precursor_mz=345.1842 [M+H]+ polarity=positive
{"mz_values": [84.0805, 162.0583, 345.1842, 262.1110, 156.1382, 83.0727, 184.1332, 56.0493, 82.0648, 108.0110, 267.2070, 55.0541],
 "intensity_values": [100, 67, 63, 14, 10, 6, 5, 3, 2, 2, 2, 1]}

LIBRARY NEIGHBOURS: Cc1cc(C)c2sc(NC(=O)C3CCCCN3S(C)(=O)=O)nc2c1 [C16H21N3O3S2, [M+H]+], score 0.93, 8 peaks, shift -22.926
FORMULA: C16H28N2O4S
PRECURSOR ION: C16H29N2O4S+
FRAGMENTS: 184.1332 C10H18NO2+; 162.0583 C6H12NO2S+; 156.1382 C9H18NO+; 84.0805 C5H10N+; 83.0727 C5H9N+; 56.0493 C3H6N+
DIAGNOSTIC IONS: 84.0805 = tetrahydropyridinium (piperidine type)
SMILES: CS(=O)(=O)N1CCCCC1C(=O)N1CCC(C2CCOCC2)C1
NAME: 1-methanesulfonyl-2-[3-(oxan-4-yl)pyrrolidine-1-carbonyl]piperidine
INSTRUMENT: Orbitrap ID-X
COLLISION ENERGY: NCE 15/20/30/60 merged
